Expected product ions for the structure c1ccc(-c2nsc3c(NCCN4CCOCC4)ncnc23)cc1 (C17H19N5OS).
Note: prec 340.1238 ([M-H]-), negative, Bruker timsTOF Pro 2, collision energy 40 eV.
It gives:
{163.008, 0.06} | {225.024, 0.03} | {226.044, 0.14} | {227.040, 0.67} | {240.049, 0.71} | {253.056, 0.35} | {310.116, 0.04} | {340.125, 1.00}
